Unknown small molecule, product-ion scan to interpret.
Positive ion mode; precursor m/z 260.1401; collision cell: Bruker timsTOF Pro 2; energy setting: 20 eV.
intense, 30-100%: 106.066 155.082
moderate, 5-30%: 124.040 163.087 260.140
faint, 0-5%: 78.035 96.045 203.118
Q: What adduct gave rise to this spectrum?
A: [M+H]+
Q: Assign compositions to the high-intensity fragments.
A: 163.087 C9H11N2O+; 155.082 C7H11N2O2+; 124.040 C6H6NO2+; 106.066 C7H8N+
Q: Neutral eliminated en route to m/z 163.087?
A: C5H7NO
Q: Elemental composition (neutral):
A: C14H17N3O2
Q: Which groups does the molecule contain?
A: amide; pyridine
Q: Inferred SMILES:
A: Cc1nc(C)c(C(=O)N(C)C(C)c2ccccn2)o1
